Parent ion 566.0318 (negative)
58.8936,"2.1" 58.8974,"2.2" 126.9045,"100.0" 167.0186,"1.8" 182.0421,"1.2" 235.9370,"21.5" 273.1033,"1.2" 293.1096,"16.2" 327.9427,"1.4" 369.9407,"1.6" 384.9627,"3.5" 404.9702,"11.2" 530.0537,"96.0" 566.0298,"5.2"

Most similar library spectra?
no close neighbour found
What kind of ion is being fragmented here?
[M+Cl]-
Theoretical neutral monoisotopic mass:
531.0631
Molecular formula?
C21H21F3IN3O2
What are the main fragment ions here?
530.0537 C21H20F3IN3O2-, 235.9370 C6H4FIN-, 126.9045 I-
Can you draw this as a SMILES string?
O=C(c1ccc(F)c(F)c1Nc1ccc(I)cc1F)N1CC(O)(C2CCCCN2)C1
What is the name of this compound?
Cobimetinib
MS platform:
Orbitrap ID-X, MSn scans merged into one pseudo-MS2
CE:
NCE 15/20/40/60 merged
